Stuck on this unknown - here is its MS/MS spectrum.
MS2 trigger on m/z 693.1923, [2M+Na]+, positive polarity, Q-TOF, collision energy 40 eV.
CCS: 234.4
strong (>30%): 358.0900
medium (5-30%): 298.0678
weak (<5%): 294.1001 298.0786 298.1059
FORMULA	C16H17NO7
SMILES	CC(=O)OCC(CO)NC(=O)COc1ccc2ccc(=O)oc2c1
